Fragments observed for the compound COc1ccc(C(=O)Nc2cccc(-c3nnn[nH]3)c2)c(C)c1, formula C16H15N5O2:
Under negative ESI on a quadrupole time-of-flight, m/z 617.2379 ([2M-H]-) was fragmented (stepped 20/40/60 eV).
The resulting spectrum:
103.0428   4 C7H5N- | 236.0716   3 | 252.1037   5 | 280.1099   33 | 308.1155   100 C16H14N5O2-
